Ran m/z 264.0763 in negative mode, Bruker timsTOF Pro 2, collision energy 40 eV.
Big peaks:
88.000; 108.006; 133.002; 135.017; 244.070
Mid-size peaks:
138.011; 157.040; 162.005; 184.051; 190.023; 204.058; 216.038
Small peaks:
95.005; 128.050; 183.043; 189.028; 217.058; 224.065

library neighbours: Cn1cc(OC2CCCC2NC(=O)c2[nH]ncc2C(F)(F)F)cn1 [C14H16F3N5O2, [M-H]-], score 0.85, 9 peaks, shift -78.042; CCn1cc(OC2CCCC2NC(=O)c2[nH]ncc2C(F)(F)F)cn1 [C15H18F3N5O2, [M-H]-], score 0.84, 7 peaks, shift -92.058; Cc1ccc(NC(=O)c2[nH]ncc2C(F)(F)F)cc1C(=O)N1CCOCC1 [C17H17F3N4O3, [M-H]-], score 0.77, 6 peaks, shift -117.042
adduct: [M-H]-
formula: C10H11F4N3O
neutral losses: FH (hydrogen fluoride) to 244.070
groups: amide; piperidine; pyrazole; trifluoromethyl
name: 4-fluoro-1-[4-(trifluoromethyl)-1H-pyrazole-5-carbonyl]piperidine
smiles: O=C(c1[nH]ncc1C(F)(F)F)N1CCC(F)CC1
